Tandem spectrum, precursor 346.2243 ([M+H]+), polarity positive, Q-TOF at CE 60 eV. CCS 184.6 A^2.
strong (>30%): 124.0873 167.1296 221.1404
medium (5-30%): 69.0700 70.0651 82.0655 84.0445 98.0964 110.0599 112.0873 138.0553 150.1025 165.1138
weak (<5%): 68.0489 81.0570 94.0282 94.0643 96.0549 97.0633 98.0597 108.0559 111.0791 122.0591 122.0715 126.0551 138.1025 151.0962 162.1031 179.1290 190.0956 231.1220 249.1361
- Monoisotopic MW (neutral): 345.2165
- Formula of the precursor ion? C18H28N5O2+
- What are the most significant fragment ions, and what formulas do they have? 221.1404 C11H17N4O+; 167.1296 C8H15N4+; 124.0873 C6H10N3+; 112.0873 C5H10N3+; 110.0599 C6H8NO+; 98.0964 C6H12N+; 84.0445 C4H6NO+; 70.0651 C4H8N+
- State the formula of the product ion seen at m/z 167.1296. C8H15N4+
- How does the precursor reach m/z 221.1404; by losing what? C7H11NO
- Can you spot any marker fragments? 70.0651 = pyrrolinium (proline/pyrrolidine immonium)
- Suggest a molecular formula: C18H27N5O2
- In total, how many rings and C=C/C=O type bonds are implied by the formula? 8
- What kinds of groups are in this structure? amide, lactam
- Structure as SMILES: CC(C)c1nnc2n1CCN(C(=O)C1CC(=O)N(C3CCCC3)C1)C2
- Identified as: 1-cyclopentyl-4-[3-(propan-2-yl)-5H,6H,7H,8H-[1,2,4]triazolo[4,3-a]pyrazine-7-carbonyl]pyrrolidin-2-one
